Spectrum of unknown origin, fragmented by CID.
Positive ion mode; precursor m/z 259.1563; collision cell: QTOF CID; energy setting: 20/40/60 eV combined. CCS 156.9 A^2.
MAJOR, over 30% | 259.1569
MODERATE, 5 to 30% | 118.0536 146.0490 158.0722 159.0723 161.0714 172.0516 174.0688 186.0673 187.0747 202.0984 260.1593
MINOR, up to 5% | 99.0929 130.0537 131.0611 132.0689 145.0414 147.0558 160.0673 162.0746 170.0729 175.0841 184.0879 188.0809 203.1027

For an [M+H]+ ion, the uncharged species has mass 259.1563 - 1.0073 = 258.1490 Da.
Within 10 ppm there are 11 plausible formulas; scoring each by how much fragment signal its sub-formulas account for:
C6H20ClFN8 +2.6 ppm, 50%
C14H18N4O +3.7 ppm, 78%
C9H18F4N4 +8.8 ppm, 61%
C7H15FN10 +9.7 ppm, 69%
No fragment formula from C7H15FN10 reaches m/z 146.0490, yet C14H18N4O explains it as C8H6N2O+.
C14H18N4O is favoured by the fragmentation data (+3.7 ppm; RDBE 8).
Working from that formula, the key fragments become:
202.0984 C11H12N3O+, loss of C3H7N
187.0747 C10H9N3O+, loss of C4H10N
186.0673 C10H8N3O+, loss of C4H11N
172.0516 C9H6N3O+, loss of C5H13N
161.0714 C9H9N2O+, loss of C5H10N2
146.0490 C8H6N2O+, loss of C6H13N2
118.0536 C7H6N2+, loss of C7H13N2O
Answer: C14H18N4O, COc1cccc2ncnc(N3CCN(C)CC3)c12
